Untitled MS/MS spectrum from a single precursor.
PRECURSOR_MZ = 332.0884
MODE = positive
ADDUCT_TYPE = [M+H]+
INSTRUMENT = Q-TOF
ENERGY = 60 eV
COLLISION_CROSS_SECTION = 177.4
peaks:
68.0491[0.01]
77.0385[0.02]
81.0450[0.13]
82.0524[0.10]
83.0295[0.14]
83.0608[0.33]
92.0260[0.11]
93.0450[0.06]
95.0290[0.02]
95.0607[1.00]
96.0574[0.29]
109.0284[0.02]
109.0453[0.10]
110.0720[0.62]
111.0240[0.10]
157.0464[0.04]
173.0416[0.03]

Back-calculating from [M+H]+, 332.0884 - 1.0073 yields a neutral mass of 331.0811 Da.
Formula: C13H15F2N3O3S, +2.7 ppm, RDBE 7 (one of 72 candidates at 10 ppm).
So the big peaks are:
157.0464 C8H7F2O+, loss of C5H9N3O2S
109.0453 C7H6F+, loss of C6H10FN3O3S
95.0607 C5H7N2+, loss of C8H9F2NO3S
93.0450 C5H5N2+, loss of C8H11F2NO3S
83.0608 C4H7N2+, loss of C9H9F2NO3S
82.0524 C4H6N2+, loss of C9H10F2NO3S
81.0450 C4H5N2+, loss of C9H11F2NO3S
Substructure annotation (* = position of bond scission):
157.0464 *c1ccc(OCC(F)F)cc1
95.0607 *Cc1ccnn1C
93.0450 *Cc1ccnn1C
83.0608 *c1ccnn1C
All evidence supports C13H15F2N3O3S with the connectivity Cn1nccc1CNS(=O)(=O)c1ccc(OCC(F)F)cc1.
